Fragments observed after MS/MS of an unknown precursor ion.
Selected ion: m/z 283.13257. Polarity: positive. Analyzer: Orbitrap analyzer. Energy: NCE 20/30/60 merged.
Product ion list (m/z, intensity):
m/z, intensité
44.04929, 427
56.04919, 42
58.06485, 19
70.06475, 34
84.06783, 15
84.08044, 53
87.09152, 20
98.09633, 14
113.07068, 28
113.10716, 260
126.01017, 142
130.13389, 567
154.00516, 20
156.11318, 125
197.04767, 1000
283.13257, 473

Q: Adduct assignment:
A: [M+H]+
Q: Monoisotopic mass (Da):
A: 282.1247
Q: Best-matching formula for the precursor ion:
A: C13H20ClN4O+
Q: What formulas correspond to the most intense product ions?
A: 197.04767 C9H10ClN2O+; 130.13389 C6H16N3+; 126.01017 C6H5ClN+; 113.10716 C6H13N2+; 44.04929 C2H6N+
Q: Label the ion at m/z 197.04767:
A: C9H10ClN2O+
Q: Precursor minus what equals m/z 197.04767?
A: C4H10N2
Q: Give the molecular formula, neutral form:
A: C13H19ClN4O
Q: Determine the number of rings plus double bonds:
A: 6
Q: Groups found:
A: secondary amine; tertiary amine; urea; benzene ring; piperazine; aryl chloride
Q: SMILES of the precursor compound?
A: O=C(NCCN1CCNCC1)Nc1ccc(Cl)cc1
Q: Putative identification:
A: 3-(4-Chlorophenyl)-1-[2-(piperazin-1-yl)ethyl]urea
